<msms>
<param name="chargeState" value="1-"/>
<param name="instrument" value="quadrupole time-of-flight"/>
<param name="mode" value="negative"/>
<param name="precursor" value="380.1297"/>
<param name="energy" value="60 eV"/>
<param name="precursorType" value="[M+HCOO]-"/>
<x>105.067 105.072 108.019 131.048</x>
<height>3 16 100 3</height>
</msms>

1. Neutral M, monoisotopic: 335.1304
2. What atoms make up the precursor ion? C17H22N3O5S-
3. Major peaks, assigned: 131.048 C9H7O-; 108.019 C4H2N3O-; 105.072 C8H9-
4. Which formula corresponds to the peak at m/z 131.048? C9H7O-
5. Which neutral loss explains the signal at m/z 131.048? C8H15N3O4S
6. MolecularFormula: C16H21N3O3S
7. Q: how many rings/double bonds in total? 8
8. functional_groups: amide; sulfone; benzene ring; pyrazole
9. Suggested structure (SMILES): CCS(=O)(=O)CCn1cc(NC(=O)Cc2ccccc2C)cn1
